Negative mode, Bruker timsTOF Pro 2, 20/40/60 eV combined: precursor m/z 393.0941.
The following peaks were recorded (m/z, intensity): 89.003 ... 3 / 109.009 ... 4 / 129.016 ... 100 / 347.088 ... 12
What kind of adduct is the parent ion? [M+HCOO]-. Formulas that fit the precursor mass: C14H18F2N2O4S (+1.0 ppm), C17H12N6O3 (-3.4 ppm), C15H17N4O4P (-8.2 ppm); 107 CHNOPSFCl formulas within 10 ppm. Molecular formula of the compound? C14H18F2N2O4S. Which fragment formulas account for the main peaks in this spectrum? 347.088 C14H17F2N2O4S-; 129.016 C6H3F2O-; 109.009 C6H2FO-. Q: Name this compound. N-[2-(2,4-difluorophenoxy)ethyl]-3-methanesulfonylpyrrolidine-1-carboxamide. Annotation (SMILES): CS(=O)(=O)C1CCN(C(=O)NCCOc2ccc(F)cc2F)C1.
